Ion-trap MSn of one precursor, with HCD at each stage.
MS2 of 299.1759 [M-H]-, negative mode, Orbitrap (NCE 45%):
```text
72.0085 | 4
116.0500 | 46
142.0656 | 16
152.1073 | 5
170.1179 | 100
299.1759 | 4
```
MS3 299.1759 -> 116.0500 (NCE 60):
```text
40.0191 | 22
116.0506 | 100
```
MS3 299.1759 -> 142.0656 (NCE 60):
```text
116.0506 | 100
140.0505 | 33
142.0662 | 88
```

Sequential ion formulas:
C18H23N2O2- -(C10H17NO2)-> C8H6N-
C18H23N2O2- -(C8H15NO2)-> C10H8N-
Provide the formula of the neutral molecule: C18H24N2O2. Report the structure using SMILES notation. O=C(O)C(Cc1c[nH]c2ccccc12)NCC1CCCCC1. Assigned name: N-(cyclohexylmethyl)tryptophan.
